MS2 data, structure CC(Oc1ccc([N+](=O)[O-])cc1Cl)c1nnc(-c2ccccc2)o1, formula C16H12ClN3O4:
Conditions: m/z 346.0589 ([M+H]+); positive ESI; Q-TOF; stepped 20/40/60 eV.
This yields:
Major [30-100%]: 105.034	173.072 [C10H9N2O+]	174.079
Moderate [5-30%]: 77.039 [C6H5+]	91.042	117.070	118.053 [C7H6N2+]	130.066	346.059 [C16H13ClN3O4+]
Minor [0-5%]: 103.042	104.049	115.054	145.072
